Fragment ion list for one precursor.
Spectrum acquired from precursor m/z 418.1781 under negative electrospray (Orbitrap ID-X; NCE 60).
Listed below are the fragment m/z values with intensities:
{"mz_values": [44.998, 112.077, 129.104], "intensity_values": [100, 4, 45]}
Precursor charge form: [M+HCOO]-
Monoisotopic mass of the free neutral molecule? 373.1802
Suggest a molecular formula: C20H24FN3O3
Structure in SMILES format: c1cccc(Oc2cccc(CNC(=O)NC(C)C(=O)NCCC)c2)c1F
